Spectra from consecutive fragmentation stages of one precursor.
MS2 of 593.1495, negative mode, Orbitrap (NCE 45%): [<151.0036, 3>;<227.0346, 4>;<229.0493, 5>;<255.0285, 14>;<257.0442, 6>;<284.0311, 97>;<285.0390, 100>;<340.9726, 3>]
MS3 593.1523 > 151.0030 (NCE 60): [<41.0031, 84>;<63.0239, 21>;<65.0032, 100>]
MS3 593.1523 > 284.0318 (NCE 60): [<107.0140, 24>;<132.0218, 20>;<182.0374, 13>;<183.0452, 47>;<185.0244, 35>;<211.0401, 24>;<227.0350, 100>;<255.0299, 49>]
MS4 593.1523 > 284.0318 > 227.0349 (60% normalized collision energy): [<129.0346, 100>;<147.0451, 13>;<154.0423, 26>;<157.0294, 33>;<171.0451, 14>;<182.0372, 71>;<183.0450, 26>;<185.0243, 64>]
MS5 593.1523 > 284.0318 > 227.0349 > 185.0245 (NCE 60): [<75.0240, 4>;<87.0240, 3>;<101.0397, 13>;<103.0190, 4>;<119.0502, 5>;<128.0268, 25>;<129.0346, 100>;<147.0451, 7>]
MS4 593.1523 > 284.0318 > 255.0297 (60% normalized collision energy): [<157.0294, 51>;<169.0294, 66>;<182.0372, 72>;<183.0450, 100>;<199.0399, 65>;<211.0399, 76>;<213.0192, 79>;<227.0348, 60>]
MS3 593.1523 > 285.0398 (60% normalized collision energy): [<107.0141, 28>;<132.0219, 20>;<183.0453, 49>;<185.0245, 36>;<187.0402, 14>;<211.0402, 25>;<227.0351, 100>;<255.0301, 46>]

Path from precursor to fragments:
C27H29O15- -(C12H21O9)-> C15H8O6- -(CHO)-> C14H7O5-
C27H29O15- -(C12H20O9)-> C15H9O6-
1. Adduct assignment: [M-H]-
2. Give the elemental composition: C27H30O15
3. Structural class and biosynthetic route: Shikimates and Phenylpropanoids / Flavonoids
4. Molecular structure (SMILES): CC1OC(OCC2OC(Oc3c(-c4ccc(O)cc4)oc4cc(O)cc(O)c4c3=O)C(O)C(O)C2O)C(O)C(O)C1O
